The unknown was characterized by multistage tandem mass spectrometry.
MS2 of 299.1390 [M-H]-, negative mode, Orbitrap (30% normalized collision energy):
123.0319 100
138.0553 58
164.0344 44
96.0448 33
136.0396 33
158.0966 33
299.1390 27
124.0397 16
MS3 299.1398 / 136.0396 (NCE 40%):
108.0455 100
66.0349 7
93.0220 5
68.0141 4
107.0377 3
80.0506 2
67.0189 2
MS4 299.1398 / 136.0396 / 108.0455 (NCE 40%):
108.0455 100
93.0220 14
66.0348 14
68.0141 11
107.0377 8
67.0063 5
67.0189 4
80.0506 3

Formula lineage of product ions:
C17H19N2O3-, minus C10H13NO gives C7H6NO2-, minus CO gives C6H6NO-
Q: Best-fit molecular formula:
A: C17H20N2O3
Q: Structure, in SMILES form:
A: Cc1[nH]ccc(=O)c1OCC(=O)Nc1ccc(C(C)C)cc1
